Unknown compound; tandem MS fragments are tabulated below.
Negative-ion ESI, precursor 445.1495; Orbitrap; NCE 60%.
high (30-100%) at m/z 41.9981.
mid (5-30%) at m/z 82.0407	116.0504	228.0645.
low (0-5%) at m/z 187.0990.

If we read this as [M+HCOO]-, the neutral should be 445.1495 - 44.9982 = 400.1513 Da.
Considering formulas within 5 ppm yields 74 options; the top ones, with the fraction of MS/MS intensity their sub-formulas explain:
C17H25ClN4O5 -0.1 ppm, 100%
C21H19F3N4O +0.5 ppm, 100%
C19H16N10O +1.1 ppm, 100%
C19H24N6S2 +2.3 ppm, 100%
Tie-break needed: C21H19F3N4O = C19H16N10O on fragment coverage. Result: C21H19F3N4O (+0.5 ppm, RDBE 13).
What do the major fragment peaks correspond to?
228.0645 C11H9F3NO-, loss of C11H11N3O2
116.0504 C8H6N-, loss of C14H14F3N3O3
82.0407 C3H4N3-, loss of C19H16F3NO3
41.9981 CNO-, loss of C21H20F3N3O2; cyanate
Parts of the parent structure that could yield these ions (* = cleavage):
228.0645 *NC(=O)C1CC1c1ccc(C(F)(F)F)cc1
82.0407 *c1n[nH]c(C)n1
Our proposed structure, Cc1nc(C(NC(=O)C2CC2c2ccc(C(F)(F)F)cc2)c2ccccc2)n[nH]1, matches the formula C21H19F3N4O.
A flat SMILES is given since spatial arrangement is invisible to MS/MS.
